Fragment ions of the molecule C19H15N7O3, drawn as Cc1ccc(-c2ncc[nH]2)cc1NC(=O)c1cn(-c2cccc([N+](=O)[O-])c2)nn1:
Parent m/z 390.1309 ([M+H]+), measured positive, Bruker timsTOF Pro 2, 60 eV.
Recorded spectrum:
ProductMz = 200.0825 143.0374 184.0876 196.0879 157.0771 158.0834 224.0833 156.0687 174.1039 116.0505 159.0565 169.0769 145.0769 172.0876 130.0662 117.0582
Height = 100 64 56 47 37 31 28 27 23 22 21 21 19 19 17 16
ann = [C11H10N3O+] [C7H3N4+] [C11H10N3+] - [C10H9N2+] - - [C10H8N2+] [C10H12N3+] [C8H6N+] - - [C9H9N2+] [C10H10N3+] - [C8H7N+]
